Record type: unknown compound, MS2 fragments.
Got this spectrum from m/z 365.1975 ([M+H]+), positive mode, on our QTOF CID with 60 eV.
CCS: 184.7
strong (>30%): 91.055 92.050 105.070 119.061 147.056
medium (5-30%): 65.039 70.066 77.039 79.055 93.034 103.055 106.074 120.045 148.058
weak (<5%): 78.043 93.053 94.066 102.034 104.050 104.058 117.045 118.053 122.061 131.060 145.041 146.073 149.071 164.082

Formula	C21H24N4O2
Name	4-cyclopropyl-N-[1-(3-phenylpropanoyl)pyrrolidin-3-yl]pyrimidine-5-carboxamide
Smiles	O=C(NC1CCN(C(=O)CCc2ccccc2)C1)c1cncnc1C1CC1
